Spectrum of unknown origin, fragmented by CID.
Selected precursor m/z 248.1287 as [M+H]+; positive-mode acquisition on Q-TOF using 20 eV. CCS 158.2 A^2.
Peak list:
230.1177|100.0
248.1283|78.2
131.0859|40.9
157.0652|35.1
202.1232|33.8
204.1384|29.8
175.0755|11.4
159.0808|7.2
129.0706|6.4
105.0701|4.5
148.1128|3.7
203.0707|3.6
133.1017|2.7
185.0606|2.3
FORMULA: C14H17NO3
SMILES: CCN1C(=O)CC(C(=O)O)C1c1cccc(C)c1
NAME: 1-ethyl-2-(3-methylphenyl)-5-oxopyrrolidine-3-carboxylic acid
